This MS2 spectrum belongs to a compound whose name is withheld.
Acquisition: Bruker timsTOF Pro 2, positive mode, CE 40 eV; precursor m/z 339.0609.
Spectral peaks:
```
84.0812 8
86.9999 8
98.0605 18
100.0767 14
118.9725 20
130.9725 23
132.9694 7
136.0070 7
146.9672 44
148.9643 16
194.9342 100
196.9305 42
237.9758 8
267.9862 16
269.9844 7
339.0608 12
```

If [M+H]+ is correct, the neutral compound is 339.0609 - 1.0073 = 338.0536 Da.
For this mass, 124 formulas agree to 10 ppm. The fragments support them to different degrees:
C10H13ClF2N6OS +2.4 ppm, 81%
C9H13F2N6O2PS +2.9 ppm, 78%
C12H19ClN2O3S2 +3.1 ppm, 81%
Candidate C12H19ClN2O3S2 preferred (+3.1 ppm, RDBE 4); candidates such as C10H13ClF2N6OS achieve the same coverage only with more heteroatom kinds.
Candidate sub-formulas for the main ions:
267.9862 C8H11ClNO3S2+, loss of C4H9N
237.9758 C7H9ClNO2S2+, loss of C5H11NO
194.9342 C5H4ClO2S2+, loss of C7H16N2O
100.0767 C5H10NO+, loss of C7H10ClNO2S2
98.0605 C5H8NO+, loss of C7H12ClNO2S2
Fragmentation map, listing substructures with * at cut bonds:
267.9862 *CN(CCO*)S(=O)(=O)c1cc(C)c(Cl)s1
194.9342 *S(=O)(=O)c1cc(C)c(Cl)s1
98.0605 *CC1CN(*)CCO1
Annotation: Cc1cc(S(=O)(=O)N2CCOC(CN(C)C)C2)sc1Cl, C12H19ClN2O3S2
